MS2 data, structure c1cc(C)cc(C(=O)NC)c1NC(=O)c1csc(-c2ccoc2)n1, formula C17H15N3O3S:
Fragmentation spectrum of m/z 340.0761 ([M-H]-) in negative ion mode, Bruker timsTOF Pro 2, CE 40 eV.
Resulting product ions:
189.067 100 C10H9N2O2-
229.044 48 C12H9N2OS-
150.002 34 C7H4NOS-
132.045 14 C8H6NO-
288.080 4
196.065 3
197.072 2
170.048 2
